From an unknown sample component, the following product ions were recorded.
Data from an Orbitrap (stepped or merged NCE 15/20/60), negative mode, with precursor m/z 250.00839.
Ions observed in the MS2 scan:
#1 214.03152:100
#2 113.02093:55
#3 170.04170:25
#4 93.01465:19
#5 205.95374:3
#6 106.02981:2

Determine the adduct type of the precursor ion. [M+Cl]-
Provide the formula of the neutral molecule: C9H7F2NO3
Detected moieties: carboxylic acid; amide; benzene ring; aryl fluoride
Proposed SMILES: O=C(O)CNC(=O)c1ccc(F)c(F)c1
